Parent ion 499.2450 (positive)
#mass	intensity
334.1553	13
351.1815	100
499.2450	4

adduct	[M+H]+
candidate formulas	C22H37F3N2O5S (+0.4 ppm), C28H30N6O3 (-0.4 ppm), C26H40FO4PS (+1.7 ppm), C29H39O3PS (+4.0 ppm), C16H34N8O10 (-4.1 ppm); 116 CHNOPSFCl formulas within 5 ppm
formula	C28H30N6O3
class	Benzodiazepines / 1,4-benzodiazepines
smiles	CNc1cccc(NC(=O)NC2N=C(c3ccccn3)c3ccccc3N(CC(=O)C(C)(C)C)C2=O)c1
name	Sograzepide
instrument	Orbitrap ID-X
collision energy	NCE 15%
